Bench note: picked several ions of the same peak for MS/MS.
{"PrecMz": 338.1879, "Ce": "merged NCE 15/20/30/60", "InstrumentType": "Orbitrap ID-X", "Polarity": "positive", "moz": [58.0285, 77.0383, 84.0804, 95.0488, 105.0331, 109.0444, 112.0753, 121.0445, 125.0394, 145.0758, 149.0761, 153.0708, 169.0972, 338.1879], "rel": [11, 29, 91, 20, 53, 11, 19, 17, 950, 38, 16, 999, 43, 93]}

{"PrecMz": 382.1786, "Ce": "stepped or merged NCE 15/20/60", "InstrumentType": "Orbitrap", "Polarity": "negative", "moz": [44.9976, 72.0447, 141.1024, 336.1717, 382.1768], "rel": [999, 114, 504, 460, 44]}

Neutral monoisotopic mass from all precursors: 337.1806 from 338.1879 as [M+H]+, 337.1804 from 382.1786 as [M+HCOO]-.
Question: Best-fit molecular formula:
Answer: C17H24FN3O3
Question: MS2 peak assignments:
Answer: from the [M+H]+ precursor, 169.0972 C8H13N2O2+, 153.0708 C9H10FO+, 125.0394 C7H6FO+, 105.0331 C7H5O+, 84.0804 C5H10N+
Question: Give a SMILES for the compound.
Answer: CCOc1ccc(CNC(=O)N2CCCC(C(=O)NC)C2)cc1F
